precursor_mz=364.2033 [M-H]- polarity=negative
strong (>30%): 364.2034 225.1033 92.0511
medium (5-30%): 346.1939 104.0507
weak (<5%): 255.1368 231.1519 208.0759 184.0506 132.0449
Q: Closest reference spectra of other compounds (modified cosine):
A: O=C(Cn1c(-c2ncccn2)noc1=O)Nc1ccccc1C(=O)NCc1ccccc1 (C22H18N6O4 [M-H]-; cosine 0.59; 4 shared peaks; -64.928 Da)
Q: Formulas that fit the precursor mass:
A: C22H27N3O2 (+0.7 ppm), C17H27F4N3O (+4.2 ppm), C16H29F2N3O4 (-5.6 ppm); 33 CHNOPSFCl formulas within 10 ppm
Q: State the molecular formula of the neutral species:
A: C22H27N3O2
Q: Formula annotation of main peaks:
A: 346.1939 C22H24N3O-; 225.1033 C14H13N2O-; 208.0759 C14H10NO-; 104.0507 C7H6N-; 92.0511 C6H6N-
Q: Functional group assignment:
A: amide, tertiary amine, benzene ring
Q: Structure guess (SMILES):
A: O=C(CN1CCCCCC1)Nc1ccccc1C(=O)NCc1ccccc1
Q: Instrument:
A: Bruker timsTOF Pro 2
Q: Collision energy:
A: stepped 20/40/60 eV
Q: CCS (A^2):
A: 194.1
